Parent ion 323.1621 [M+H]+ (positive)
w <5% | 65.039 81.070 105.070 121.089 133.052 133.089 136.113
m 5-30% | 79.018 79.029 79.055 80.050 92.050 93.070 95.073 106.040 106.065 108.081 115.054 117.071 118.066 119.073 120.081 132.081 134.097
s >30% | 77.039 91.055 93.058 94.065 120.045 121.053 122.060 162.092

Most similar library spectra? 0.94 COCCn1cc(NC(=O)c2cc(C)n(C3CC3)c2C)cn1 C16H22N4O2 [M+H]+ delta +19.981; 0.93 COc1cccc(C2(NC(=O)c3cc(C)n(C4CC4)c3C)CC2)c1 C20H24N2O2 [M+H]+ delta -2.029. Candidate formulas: C11H23ClF4N4 (+0.3 ppm), C17H18N6O (+1.9 ppm), C19H24F2S (-5.8 ppm), C16H22N2O5 (+6.1 ppm), C15H28Cl2N2O (-9.5 ppm); 39 CHNOPSFCl formulas within 10 ppm. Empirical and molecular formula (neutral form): C17H18N6O. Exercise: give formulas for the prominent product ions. 162.092 C10H12NO+; 120.045 C7H6NO+; 93.058 C6H7N+; 91.055 C7H7+; 77.039 C6H5+. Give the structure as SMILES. n1cccnc1-n1cc(NC(=O)c2cc(C)n(C3CC3)c2C)cn1. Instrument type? Bruker timsTOF Pro 2. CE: 60 eV. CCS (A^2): 182.0.
